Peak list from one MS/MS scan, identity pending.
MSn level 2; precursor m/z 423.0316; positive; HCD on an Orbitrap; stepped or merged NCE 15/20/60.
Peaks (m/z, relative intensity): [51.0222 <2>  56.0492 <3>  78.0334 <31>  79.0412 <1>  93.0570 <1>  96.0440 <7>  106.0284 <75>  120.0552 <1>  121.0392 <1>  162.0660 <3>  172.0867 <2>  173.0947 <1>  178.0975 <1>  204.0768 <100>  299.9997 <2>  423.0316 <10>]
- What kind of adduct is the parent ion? [M+H]+
- What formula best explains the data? C16H15IN4O2
- Give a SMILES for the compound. CC(CC(=O)Nc1ccc(I)cc1)=NNC(=O)c1cccnc1
